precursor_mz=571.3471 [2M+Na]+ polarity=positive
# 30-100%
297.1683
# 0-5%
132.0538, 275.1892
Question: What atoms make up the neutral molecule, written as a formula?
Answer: C15H22N4O
Question: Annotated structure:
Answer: n1(CCNC(=O)C2CC23CCCC3)cnnc1C1CC1
Question: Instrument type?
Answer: Bruker timsTOF Pro 2
Question: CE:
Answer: 40 eV
Question: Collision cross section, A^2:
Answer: 235.0
